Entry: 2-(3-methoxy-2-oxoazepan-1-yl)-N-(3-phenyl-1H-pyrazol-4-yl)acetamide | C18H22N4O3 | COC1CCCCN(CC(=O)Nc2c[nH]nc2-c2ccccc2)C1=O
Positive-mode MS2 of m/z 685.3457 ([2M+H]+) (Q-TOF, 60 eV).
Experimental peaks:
S, over 30% | 128.1078, 156.1028, 184.0986
M, 5 to 30% | 96.0815, 98.0966, 146.0597
CCS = 255.7
